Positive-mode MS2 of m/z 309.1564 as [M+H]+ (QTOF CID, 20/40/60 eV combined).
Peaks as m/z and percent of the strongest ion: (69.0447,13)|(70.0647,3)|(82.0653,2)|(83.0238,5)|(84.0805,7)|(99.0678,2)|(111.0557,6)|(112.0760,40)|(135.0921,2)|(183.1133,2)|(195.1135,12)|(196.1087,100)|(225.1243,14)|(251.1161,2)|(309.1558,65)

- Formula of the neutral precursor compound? C14H20N4O4
- Give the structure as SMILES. COCc1cc(CN2CC(C)OC(c3nc(C)no3)C2)no1
